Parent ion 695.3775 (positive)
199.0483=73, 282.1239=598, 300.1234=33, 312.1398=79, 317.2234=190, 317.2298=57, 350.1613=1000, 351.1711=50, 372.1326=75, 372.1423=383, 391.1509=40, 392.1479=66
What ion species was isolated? [2M+H]+. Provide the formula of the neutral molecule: C18H25N3O4. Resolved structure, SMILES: COc1ccc(C2(CNC(=O)N3CCNC(=O)C3)CCOCC2)cc1. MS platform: Bruker timsTOF Pro 2. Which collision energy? stepped 20/40/60 eV. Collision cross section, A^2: 248.6.
